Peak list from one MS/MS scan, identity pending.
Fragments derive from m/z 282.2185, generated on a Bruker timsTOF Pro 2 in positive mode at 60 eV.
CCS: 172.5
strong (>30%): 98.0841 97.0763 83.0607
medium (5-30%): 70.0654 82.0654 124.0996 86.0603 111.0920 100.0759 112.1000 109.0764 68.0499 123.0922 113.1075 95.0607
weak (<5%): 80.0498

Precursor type [M+H]+; M(neutral) = 282.2185 - 1.0073 = 281.2112 Da.
Of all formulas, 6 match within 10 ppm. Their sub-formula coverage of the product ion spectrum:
C8H27N9S +0.7 ppm, 42%
C15H27N3O2 +3.2 ppm, 100%
C8H24FN9O +8.7 ppm, 50%
C10H25F2N7 -9.7 ppm, 45%
Best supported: C15H27N3O2, mass error +3.2 ppm, RDBE 4.
How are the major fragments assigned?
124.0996 C7H12N2+, loss of C8H16NO2
98.0841 C5H10N2+, loss of C10H18NO2
97.0763 C5H9N2+, loss of C10H19NO2
86.0603 C4H8NO+, loss of C11H20N2O
83.0607 C4H7N2+, loss of C11H21NO2
82.0654 C5H8N+, loss of C10H20N2O2
70.0654 C4H8N+, loss of C11H20N2O2
Bond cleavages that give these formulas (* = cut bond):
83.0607 *N1CCN(*)CC1
Conclusion: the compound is Cc1cc(CN2CCN(CC(O)C(C)(C)C)CC2)no1, formula C15H27N3O2.
